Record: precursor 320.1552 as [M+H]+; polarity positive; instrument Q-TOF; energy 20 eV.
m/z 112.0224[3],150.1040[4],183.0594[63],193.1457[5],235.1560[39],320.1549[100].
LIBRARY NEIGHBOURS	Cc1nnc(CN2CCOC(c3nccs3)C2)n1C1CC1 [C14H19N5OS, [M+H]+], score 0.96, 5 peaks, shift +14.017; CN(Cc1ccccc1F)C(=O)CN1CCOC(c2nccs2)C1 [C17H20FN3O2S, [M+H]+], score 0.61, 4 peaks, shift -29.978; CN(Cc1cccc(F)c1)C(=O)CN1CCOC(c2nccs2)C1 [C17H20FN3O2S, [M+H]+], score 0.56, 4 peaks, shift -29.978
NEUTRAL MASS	319.1467
FORMULA	C15H21N5OS
FRAGMENTS	235.1560 C12H19N4O+, 193.1457 C10H17N4+, 183.0594 C8H11N2OS+
SMILES	Cn1c(CN2CCOC(c3nccs3)C2)nnc1C1CCC1
NAME	4-[(5-cyclobutyl-4-methyl-4H-1,2,4-triazol-3-yl)methyl]-2-(1,3-thiazol-2-yl)morpholine
